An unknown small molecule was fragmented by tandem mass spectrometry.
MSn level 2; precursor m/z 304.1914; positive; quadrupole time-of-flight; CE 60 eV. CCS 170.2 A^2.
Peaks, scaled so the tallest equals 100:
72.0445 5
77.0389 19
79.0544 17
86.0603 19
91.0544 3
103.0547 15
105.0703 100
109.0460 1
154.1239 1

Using [M+H]+, the arithmetic 304.1914 - 1.0073 gives 303.1841 Da for M.
How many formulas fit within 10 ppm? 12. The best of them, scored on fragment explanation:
C18H25NO3 +2.2 ppm, 99%
C16H22FN5 -5.9 ppm, 99%
C11H22FN7O2 +7.3 ppm, 92%
C13H23F2N5O -9.7 ppm, 92%
Equally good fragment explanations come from C18H25NO3 and C16H22FN5. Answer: C18H25NO3, with +2.2 ppm error and RDBE 7.
With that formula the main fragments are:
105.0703 C8H9+, loss of C10H17NO3
103.0547 C8H7+, loss of C10H19NO3
86.0603 C4H8NO+, loss of C14H18O2
79.0544 C6H7+, loss of C12H19NO3
77.0389 C6H5+, loss of C12H21NO3; phenyl
72.0445 C3H6NO+, loss of C15H20O2
Which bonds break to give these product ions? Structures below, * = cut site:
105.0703 *Cc1ccccc1C
103.0547 *Cc1ccccc1C
86.0603 *C1COCCN1*
79.0544 *c1ccccc1*
The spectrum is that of 1-[3-(2-hydroxycyclopentyl)morpholin-4-yl]-2-(2-methylphenyl)ethan-1-one, C18H25NO3, SMILES Cc1ccccc1CC(=O)N1CCOCC1C1CCCC1O.
Because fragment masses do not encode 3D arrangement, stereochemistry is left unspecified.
